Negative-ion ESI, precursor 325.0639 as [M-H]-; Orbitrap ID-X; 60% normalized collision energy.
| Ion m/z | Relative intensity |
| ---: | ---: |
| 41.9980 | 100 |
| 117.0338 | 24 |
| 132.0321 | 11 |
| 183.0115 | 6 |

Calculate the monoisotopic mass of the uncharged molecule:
326.0725
Formula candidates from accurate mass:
C10H17ClFN4O3P (+0.3 ppm), C15H13F3N2OS (+3.4 ppm), C17H14N2O3S (-4.1 ppm); 44 CHNOPSFCl formulas within 5 ppm
What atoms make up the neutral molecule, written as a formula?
C17H14N2O3S
Assign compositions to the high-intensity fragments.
117.0338 C8H5O-, 41.9980 CNO-
Please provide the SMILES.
COc1cccc(NC(=S)NC(=O)c2cc3ccccc3o2)c1
Known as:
N-[(3-methoxyphenyl)carbamothioyl]-1-benzofuran-2-carboxamide
